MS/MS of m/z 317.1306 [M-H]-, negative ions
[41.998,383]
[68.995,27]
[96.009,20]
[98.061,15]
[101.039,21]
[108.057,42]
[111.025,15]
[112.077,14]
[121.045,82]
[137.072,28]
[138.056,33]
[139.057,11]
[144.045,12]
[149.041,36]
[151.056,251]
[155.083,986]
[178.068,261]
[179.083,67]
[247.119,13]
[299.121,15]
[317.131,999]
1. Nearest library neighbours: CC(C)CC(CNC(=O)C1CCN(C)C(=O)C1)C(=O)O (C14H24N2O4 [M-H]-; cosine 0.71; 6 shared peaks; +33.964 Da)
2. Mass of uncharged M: 318.1380
3. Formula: C17H19FN2O3
4. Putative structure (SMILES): Cc1c(CNC(=O)C2CCN(C)C(=O)C2)oc2ccc(F)cc12
5. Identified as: N-[(5-fluoro-3-methyl-1-benzofuran-2-yl)methyl]-1-methyl-2-oxopiperidine-4-carboxamide
6. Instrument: Orbitrap ID-X
7. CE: stepped or merged NCE 20/30/60
